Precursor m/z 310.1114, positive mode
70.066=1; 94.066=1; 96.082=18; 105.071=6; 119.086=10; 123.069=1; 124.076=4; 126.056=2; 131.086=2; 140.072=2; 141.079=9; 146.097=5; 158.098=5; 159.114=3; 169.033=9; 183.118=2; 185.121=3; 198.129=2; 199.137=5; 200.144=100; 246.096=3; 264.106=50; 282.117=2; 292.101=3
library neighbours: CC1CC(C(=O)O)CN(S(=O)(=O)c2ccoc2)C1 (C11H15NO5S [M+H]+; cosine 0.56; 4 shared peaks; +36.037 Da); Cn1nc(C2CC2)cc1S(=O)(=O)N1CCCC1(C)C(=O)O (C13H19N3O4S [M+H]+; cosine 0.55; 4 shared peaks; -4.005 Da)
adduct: [M+H]+
candidate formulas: C15H19NO4S (+2.1 ppm), C18H16ClN3 (+2.7 ppm), C10H17ClF5N3 (+3.3 ppm), C11H18F2N3O3P (-4.1 ppm), C8H19F3N3O4P (-7.8 ppm); 42 CHNOPSFCl formulas within 10 ppm
formula: C15H19NO4S
fragments: 264.106 C14H18NO2S+, 169.033 C8H9O2S+, 96.082 C6H10N+
smiles: Cc1ccc(S(=O)(=O)N2CCCC3CC32C(=O)O)c(C)c1
name: rac-(1R,6S)-2-(2,4-dimethylbenzenesulfonyl)-2-azabicyclo[4.1.0]heptane-1-carboxylic acid
instrument: Bruker timsTOF Pro 2
collision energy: 20 eV
ccs: 162.8
